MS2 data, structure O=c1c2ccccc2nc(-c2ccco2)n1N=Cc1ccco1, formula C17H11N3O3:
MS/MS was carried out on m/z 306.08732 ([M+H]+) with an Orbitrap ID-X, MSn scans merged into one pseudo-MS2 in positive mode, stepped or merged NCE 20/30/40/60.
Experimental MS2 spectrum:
# minor (below 5%)
65.03855 77.03852 [C6H5+] 90.03381 95.01270 95.04908 117.04467 [C7H5N2+] 140.04943 158.05997 195.05527 [C12H7N2O+]
# moderate (5-30%)
82.02866 92.04943 94.02870 [C5H4NO+] 130.06507 145.03958 [C8H5N2O+] 170.06003 184.06316 [C11H8N2O+] 185.07091 [C11H9N2O+] 306.08755 [C17H12N3O3+]
# major (above 30% of base peak)
213.06595 [C12H9N2O2+]
